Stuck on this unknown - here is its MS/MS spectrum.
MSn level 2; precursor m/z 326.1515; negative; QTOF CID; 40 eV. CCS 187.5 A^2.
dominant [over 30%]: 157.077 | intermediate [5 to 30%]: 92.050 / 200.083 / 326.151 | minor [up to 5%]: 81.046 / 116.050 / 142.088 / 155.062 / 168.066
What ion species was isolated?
[M-H]-
Which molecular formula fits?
C18H21N3O3
Can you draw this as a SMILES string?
Cc1c(C(=O)NC2CCCCC2C(=O)O)cnn1-c1ccccc1
